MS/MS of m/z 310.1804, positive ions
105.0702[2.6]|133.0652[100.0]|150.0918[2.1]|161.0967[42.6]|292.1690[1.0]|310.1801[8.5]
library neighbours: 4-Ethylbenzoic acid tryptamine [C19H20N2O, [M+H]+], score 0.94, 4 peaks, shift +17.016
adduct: [M+H]+
formula: C20H23NO2
groups: amide, benzene ring
name: N-[2-(3-ethoxyphenyl)cyclopropyl]-3,4-dimethylbenzamide
smiles: CCOc1cccc(C2CC2NC(=O)c2ccc(C)c(C)c2)c1
instrument: Bruker timsTOF Pro 2
collision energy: 20 eV
ccs: 182.1
